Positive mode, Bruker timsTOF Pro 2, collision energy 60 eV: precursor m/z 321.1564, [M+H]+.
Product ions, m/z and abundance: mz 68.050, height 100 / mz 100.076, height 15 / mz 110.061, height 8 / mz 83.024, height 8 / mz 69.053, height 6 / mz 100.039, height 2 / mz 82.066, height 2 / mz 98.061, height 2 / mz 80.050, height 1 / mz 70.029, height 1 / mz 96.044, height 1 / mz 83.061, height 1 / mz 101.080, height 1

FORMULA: C15H20N4O4
SMILES: COC1CC(c2nc(C)no2)N(C(=O)Cc2c(C)noc2C)C1
